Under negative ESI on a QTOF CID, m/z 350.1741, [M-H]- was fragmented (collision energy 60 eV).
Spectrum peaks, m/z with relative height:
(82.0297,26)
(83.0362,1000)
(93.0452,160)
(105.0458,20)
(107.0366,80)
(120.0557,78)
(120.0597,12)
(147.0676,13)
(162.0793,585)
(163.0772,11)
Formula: C18H21N7O. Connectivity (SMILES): Cc1nc2ncnn2c(N2CCC(C(=O)Nc3cccnc3)CC2)c1C.
